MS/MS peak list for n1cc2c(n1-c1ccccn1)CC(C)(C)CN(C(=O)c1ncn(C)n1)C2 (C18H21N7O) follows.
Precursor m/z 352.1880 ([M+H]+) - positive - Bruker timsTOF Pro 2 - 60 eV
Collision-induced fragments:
intense (over 30%): [145.077	157.064	172.088]
moderate (5 to 30%): [78.035	110.036	118.053	119.061	131.061	143.061	156.056	170.072	210.103]
Collision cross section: 180.8
